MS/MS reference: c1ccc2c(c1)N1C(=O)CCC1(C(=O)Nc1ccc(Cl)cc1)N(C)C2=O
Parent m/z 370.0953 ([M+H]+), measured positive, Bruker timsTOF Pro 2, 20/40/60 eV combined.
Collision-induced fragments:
m/z=215.0820 RelativeIntensity=1.00 annotation=C12H11N2O2+
m/z=187.0874 RelativeIntensity=0.17 annotation=C11H11N2O+
m/z=186.0557 RelativeIntensity=0.16 annotation=C11H8NO2+
m/z=132.0454 RelativeIntensity=0.14 annotation=C8H6NO+
m/z=130.0658 RelativeIntensity=0.08 annotation=C9H8N+
m/z=339.0536 RelativeIntensity=0.08 annotation=C18H12ClN2O3+
m/z=158.0605 RelativeIntensity=0.07 annotation=C10H8NO+
m/z=370.0954 RelativeIntensity=0.06 annotation=C19H17ClN3O3+
Collision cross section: 186.1
